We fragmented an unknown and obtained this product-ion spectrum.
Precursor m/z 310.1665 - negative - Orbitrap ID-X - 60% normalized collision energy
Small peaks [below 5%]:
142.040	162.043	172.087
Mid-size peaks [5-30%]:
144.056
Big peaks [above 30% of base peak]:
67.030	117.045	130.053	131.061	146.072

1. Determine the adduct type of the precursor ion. [M-H]-
2. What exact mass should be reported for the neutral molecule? 311.1746
3. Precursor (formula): C17H20N5O-
4. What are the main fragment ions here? 146.072 C8H8N3-; 131.061 C8H7N2-; 130.053 C8H6N2-; 117.045 C7H5N2-; 67.030 C3H3N2-
5. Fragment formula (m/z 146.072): C8H8N3-
6. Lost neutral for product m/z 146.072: C9H12N2O
7. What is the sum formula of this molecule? C17H21N5O
8. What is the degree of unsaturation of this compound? 10
9. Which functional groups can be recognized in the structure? alcohol; secondary amine; benzene ring; pyrazole
10. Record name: rac-(1R,2R)-2-{[(1H-indazol-7-yl)methyl]amino}-4-[(1H-pyrazol-1-yl)methyl]cyclopentan-1-ol
11. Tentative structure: C1(O)CC(Cn2cccn2)CC1NCc1cccc2cn[nH]c12
